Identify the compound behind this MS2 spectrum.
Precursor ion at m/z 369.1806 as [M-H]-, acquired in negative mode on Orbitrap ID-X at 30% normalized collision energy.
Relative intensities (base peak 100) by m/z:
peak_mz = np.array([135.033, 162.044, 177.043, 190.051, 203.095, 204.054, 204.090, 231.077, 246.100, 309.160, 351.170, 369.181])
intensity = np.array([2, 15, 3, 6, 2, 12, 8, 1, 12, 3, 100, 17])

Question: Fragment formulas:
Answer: 351.170 C21H23N2O3-; 309.160 C19H21N2O2-; 246.100 C13H14N2O3-; 204.090 C11H12N2O2-; 204.054 C10H8N2O3-; 190.051 C10H8NO3-; 177.043 C9H7NO3-; 162.044 C8H6N2O2-
Question: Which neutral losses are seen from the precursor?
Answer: H2O (water) to 351.170
Question: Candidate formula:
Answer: C21H26N2O4
Question: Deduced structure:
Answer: Cc1ccccc1CC(C)(C)NCC(O)c1ccc(O)c2c1OCC(=O)N2
